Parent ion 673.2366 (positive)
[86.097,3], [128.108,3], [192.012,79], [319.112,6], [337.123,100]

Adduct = [2M+H]+
Formula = C16H20N2O4S
Smiles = C(CN(CC(C)C)C(=O)c1ccc2c(c1)NC(=O)CS2)C(=O)O
Instrument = Bruker timsTOF Pro 2
Collision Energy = stepped 20/40/60 eV
Ccs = 242.7
